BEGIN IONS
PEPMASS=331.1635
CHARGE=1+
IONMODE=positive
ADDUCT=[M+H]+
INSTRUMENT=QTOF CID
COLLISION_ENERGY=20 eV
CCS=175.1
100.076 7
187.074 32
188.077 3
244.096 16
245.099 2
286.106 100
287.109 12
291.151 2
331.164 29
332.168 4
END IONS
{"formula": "C16H21F3N2O2", "precursor_ion": "C16H22F3N2O2+", "neutral_losses": "C2H7N (dimethylamine or ethylamine) to 286.106", "rdbe": "6", "smiles": "CN(C)C(=O)CCNC(=O)C(C)(C)c1cccc(C(F)(F)F)c1"}
